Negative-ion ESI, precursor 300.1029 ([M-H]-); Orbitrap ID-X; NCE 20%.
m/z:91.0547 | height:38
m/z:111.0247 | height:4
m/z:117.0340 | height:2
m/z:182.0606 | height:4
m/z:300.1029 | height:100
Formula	C20H15NO2
Smiles	O=C(Cc1ccccc1)Nc1ccc2c(c1)oc1ccccc12
Name	N-Dibenzo[b,d]furan-3-yl-2-phenylacetamide
